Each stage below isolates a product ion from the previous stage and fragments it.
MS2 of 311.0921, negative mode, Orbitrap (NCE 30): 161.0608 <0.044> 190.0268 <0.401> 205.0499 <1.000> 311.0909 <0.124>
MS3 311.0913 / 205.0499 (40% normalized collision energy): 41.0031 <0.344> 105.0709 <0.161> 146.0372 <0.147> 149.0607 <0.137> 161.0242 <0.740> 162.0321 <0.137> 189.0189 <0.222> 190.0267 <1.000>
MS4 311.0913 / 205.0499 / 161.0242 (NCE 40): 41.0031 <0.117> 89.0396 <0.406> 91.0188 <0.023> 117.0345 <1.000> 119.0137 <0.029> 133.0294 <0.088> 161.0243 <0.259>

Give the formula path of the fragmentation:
C18H15O5-, minus C7H6O gives C11H9O4-, minus C2H4O gives C9H5O3-
Adduct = [M-H]-
Formula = C18H16O5
Smiles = COc1ccc(C2=CC(=O)OC2Cc2ccc(O)cc2)c(O)c1
Name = Puerol B
